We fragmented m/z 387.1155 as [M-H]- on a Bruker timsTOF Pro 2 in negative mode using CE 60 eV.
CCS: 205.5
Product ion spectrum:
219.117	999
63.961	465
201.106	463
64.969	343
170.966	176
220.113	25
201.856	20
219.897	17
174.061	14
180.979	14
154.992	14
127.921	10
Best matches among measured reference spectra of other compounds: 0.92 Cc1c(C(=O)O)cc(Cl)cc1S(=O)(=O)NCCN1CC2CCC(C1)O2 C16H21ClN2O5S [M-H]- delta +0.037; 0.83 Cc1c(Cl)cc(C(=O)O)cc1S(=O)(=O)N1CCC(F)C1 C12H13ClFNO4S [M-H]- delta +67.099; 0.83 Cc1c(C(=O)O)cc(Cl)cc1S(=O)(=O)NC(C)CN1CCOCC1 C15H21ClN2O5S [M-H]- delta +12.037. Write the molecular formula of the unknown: C17H25ClN2O4S. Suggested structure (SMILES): Cc1c(C(=O)O)cc(Cl)cc1S(=O)(=O)NCC1N(C)CCCC1(C)C.
